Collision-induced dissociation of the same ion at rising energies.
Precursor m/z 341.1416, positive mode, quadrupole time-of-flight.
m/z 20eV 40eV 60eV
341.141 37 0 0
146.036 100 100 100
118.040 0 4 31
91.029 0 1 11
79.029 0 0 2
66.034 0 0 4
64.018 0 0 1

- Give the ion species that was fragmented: [M+H]+
- Assign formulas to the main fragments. 118.040 C6H4N3+
- MolecularFormula: C18H17FN4O2
- Compound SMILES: O=C(c1cnn2cccnc12)N1CCC(Oc2cccc(F)c2)CC1
